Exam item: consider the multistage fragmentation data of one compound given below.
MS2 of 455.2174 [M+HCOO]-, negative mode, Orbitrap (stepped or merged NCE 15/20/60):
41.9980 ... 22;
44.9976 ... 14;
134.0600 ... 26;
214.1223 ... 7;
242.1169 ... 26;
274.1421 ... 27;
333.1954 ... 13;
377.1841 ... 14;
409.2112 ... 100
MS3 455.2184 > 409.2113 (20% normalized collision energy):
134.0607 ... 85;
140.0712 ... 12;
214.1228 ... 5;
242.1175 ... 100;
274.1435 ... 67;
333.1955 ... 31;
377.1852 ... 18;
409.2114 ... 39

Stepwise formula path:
C25H31N2O6- -(CH2O2)-> C24H29N2O4-
formula: C24H30N2O4
smiles: COC(=O)C(CC(C)C)NC(=O)C(Cc1ccccc1)NC(=O)c1ccc(C)cc1
